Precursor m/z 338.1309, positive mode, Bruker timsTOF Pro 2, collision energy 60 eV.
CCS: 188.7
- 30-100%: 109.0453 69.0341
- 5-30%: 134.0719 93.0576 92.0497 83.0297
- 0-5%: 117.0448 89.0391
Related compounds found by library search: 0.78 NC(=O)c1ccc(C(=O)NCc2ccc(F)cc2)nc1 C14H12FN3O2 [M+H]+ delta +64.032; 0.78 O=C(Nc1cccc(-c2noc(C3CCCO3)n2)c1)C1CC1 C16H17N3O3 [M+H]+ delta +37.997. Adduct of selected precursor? [M+H]+. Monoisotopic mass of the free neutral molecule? 337.1227. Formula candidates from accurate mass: C19H16FN3O2 (+2.9 ppm), C13H18F3N3O4 (-3.9 ppm), C9H22F3N5OS2 (+5.4 ppm), C16H17F6N (-8.6 ppm); 61 CHNOPSFCl formulas within 10 ppm. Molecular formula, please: C19H16FN3O2. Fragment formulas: 109.0453 C7H6F+; 93.0576 C6H7N+; 92.0497 C6H6N+. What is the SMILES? n1c(-c2cccc(NC(=O)Cc3cccc(F)c3)c2)noc1C1CC1.
